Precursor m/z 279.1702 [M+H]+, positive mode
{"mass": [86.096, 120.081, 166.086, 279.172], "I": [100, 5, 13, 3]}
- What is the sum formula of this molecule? C15H22N2O3
- Peak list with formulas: 166.086 C9H12NO2+; 120.081 C8H10N+; 86.096 C5H12N+
- Key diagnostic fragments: 120.081 = phenylalanine immonium; 86.096 = leucine/isoleucine immonium
- Which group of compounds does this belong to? Carboxylic acids and derivatives / Amino acids, peptides, and analogues
- Structure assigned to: H-leu-phe-oh
- Report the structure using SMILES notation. O=C(O)C(Cc1ccccc1)NC(=O)C(N)CC(C)C
- Instrument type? Orbitrap ID-X
- Which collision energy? NCE 20%
